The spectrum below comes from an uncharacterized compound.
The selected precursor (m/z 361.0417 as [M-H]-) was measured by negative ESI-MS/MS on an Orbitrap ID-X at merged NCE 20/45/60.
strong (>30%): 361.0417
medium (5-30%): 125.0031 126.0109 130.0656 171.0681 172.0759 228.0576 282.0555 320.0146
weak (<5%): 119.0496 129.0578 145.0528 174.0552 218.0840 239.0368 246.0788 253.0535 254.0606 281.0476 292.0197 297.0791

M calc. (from [M-H]-): 361.0417 + 1.0073 = 362.0490 Da
79 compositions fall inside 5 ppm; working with C17H15ClN2O3S (-0.6 ppm; RDBE 11).
Explaining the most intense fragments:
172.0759 C11H10NO-, loss of C6H4ClNO2S
130.0656 C9H8N-, loss of C8H6ClNO3S
126.0109 C6H5ClN-, loss of C11H9NO3S
Candidate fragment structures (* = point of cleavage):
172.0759 *c1ccc(-c2c(C)noc2C)cc1
126.0109 *Nc1ccc(Cl)cc1
It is N-(4-CHLOROPHENYL)-4-(3,5-DIMETHYL-1,2-OXAZOL-4-YL)BENZENE-1-SULFONAMIDE, C17H15ClN2O3S; SMILES string Cc1noc(C)c1-c1ccc(S(=O)(=O)Nc2ccc(Cl)cc2)cc1.
